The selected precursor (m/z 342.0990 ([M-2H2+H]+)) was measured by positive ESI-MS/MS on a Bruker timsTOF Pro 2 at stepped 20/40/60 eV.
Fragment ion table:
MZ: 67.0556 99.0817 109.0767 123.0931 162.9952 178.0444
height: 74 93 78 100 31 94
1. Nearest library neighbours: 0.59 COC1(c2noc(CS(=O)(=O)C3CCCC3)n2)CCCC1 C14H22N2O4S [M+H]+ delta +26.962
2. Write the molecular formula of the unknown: C18H20ClN3O2
3. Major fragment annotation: 162.9952 C9H4ClO+; 123.0931 C7H11N2+; 109.0767 C6H9N2+
4. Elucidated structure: COc1cc2c(cc1Cl)CN(C(=O)c1cc3n(n1)CCCC3)CC2
